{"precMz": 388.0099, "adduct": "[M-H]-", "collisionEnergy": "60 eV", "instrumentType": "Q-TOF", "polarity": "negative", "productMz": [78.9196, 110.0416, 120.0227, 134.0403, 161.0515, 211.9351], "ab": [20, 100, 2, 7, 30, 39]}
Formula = C17H13BrFN3O2
Smiles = COc1ccc(Br)cc1NC(=O)c1ccn(-c2ccc(F)cc2)n1
